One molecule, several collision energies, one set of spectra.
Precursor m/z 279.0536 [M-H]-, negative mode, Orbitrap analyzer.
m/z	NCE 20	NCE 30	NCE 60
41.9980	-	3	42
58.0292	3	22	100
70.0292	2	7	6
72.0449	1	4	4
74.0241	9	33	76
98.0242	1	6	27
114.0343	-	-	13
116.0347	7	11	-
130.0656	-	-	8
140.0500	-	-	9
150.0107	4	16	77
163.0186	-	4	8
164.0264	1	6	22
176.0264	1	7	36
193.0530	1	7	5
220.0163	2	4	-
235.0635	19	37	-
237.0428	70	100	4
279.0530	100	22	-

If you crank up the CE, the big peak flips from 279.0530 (C13H12ClN2O3-) to 58.0292 (C2H4NO-).
Identify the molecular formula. C13H13ClN2O3. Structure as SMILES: CC(=O)NC(Cc1c[nH]c2c(Cl)cccc12)C(=O)O.
